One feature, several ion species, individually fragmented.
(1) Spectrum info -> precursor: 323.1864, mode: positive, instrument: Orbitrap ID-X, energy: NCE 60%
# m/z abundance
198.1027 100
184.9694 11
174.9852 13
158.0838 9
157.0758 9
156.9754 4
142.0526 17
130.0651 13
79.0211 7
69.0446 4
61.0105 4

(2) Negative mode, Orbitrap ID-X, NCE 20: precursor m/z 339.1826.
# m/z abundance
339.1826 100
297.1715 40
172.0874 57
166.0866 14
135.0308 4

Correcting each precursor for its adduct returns 340.1897 from 323.1864 as [M+H-H2O]+, 340.1899 from 339.1826 as [M-H]-.
Formula	C19H24N4O2
Fragments	from the [M-H]- precursor, 297.1715 C17H21N4O-; 172.0874 C10H10N3-; 166.0866 C9H12NO2-
Smiles	CC(=O)NC1(C(=O)Nc2cc(C)n(-c3ccccc3)n2)CCCCC1
